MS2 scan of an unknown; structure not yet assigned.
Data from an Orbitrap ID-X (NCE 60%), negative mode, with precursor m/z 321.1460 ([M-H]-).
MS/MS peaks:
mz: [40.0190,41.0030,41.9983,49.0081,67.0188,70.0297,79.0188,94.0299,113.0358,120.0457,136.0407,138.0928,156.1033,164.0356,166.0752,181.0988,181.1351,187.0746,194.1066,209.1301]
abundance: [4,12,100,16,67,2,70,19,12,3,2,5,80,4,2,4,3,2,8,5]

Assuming [M-H]-, what neutral mass results? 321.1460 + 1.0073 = 322.1533 Da.
My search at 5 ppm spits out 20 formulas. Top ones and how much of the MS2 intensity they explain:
C16H22N2O5 +1.3 ppm, 99%
C14H24F2N2O2S +1.9 ppm, 99%
C13H23FN2O6 -2.3 ppm, 97%
C11H23ClN6O3 +3.9 ppm, 97%
C10H23N6O4P +4.5 ppm, 98%
Equal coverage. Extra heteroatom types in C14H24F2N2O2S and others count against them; C16H22N2O5 stands (+1.3 ppm, RDBE 7).
The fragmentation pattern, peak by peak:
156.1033 C8H14NO2-, loss of C8H7NO3
94.0299 C5H4NO-, loss of C11H17NO4
79.0188 C5H3O-, loss of C11H18N2O4
67.0188 C4H3O-, loss of C12H18N2O4
41.9983 CNO-, loss of C15H21NO4; cyanate
Which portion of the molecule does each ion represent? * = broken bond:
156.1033 *N1CCCC(CCC(=O)O)C1
67.0188 *c1ccco1
Solution: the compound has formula C16H22N2O5 and SMILES CC(NC(=O)c1ccco1)C(=O)N1CCCC(CCC(=O)O)C1.
